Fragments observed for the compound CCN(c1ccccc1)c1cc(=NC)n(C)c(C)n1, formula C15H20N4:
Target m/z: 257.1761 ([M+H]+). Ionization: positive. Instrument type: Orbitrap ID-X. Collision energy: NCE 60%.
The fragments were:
56.0496 20
58.0653 6
68.0496 6
71.0605 31
83.0605 9
95.0605 54
110.0715 10
116.0497 6
118.0654 20 C8H8N+
130.0654 8
157.0764 100
158.0842 6
159.0920 29
172.0874 7
186.1032 37
187.1240 8
213.1143 6 C12H13N4+
227.1300 21 C13H15N4+
228.1378 23 C13H16N4+
257.1770 17 C15H21N4+
